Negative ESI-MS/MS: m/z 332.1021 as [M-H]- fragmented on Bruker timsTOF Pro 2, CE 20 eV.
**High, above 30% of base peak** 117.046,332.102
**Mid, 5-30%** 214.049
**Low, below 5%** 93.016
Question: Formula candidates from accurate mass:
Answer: C19H18ClF2N (-0.6 ppm), C17H14F3N3O (+1.4 ppm), C11H25ClFN3OS2 (-5.4 ppm), C14H18F3N3OS (-8.7 ppm); 67 CHNOPSFCl formulas within 10 ppm
Question: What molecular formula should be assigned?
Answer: C17H14F3N3O
Question: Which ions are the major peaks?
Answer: 214.049 C10H7F3NO-, 117.046 C7H5N2-
Question: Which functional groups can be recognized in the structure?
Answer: amide, benzene ring, imidazole, aryl fluoride
Question: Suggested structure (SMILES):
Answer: O=C(NC(Cn1cnc2ccccc21)c1ccc(F)cc1)C(F)F
